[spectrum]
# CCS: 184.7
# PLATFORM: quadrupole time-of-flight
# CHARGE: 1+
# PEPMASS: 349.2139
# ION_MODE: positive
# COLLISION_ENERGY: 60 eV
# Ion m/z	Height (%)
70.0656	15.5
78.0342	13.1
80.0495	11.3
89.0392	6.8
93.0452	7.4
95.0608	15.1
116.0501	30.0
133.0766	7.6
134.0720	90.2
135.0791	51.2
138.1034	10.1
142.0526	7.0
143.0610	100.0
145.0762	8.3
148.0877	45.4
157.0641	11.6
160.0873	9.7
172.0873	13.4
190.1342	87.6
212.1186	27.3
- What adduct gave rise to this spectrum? [M+H]+
- Molecular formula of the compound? C20H24N6
- Propose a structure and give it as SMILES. Cc1cccc2ncnc(N3CCCC3c3nnc4n3CCCCC4)c12
- Proper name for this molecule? 5-methyl-4-(2-{5H,6H,7H,8H,9H-[1,2,4]triazolo[4,3-a]azepin-3-yl}pyrrolidin-1-yl)quinazoline
